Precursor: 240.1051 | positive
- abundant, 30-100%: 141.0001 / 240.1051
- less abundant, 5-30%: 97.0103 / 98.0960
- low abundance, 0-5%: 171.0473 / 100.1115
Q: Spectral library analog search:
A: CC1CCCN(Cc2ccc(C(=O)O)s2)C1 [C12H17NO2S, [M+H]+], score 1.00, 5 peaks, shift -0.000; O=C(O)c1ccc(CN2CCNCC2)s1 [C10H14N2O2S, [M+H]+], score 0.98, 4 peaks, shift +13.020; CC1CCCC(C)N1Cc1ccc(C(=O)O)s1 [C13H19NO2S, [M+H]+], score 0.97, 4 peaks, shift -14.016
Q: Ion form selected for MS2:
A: [M+H]+
Q: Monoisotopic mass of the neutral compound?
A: 239.0980
Q: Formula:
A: C12H17NO2S
Q: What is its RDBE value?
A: 5
Q: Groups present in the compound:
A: carboxylic acid, tertiary amine, piperidine, thiophene
Q: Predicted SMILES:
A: CC1CCCCN1Cc1ccc(C(=O)O)s1
Q: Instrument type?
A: Orbitrap ID-X
Q: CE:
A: NCE 20%
